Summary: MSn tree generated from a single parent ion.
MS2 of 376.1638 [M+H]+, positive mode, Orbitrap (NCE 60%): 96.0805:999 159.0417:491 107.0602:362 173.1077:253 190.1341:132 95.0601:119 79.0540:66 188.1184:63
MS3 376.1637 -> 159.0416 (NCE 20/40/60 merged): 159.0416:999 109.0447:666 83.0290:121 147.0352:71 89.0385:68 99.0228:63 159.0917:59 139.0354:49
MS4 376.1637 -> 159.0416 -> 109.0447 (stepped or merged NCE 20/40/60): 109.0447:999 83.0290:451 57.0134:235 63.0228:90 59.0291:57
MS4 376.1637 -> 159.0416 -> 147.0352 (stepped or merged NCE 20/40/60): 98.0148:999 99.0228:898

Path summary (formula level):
C20H21F3N3O+ -(C12H15N3O)-> C8H6F3+ -(CF2)-> C7H6F+
Chemical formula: C20H20F3N3O. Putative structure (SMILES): c1cccc(N2CC3CCN(C(=O)Cc4cccc(C(F)(F)F)c4)C3C2)n1.
